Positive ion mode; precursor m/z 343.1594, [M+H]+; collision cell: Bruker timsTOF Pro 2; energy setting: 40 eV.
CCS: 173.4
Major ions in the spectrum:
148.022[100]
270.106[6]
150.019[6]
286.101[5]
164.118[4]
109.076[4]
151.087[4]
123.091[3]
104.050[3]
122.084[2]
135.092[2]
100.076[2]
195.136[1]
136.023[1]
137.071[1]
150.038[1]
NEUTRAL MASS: 342.1514
FORMULA: C18H22N4OS
SMILES: Cc1nn(Cc2nc3ccccc3s2)c(C)c1C1COCCN1C
NAME: 2-{[3,5-dimethyl-4-(4-methylmorpholin-3-yl)-1H-pyrazol-1-yl]methyl}-1,3-benzothiazole
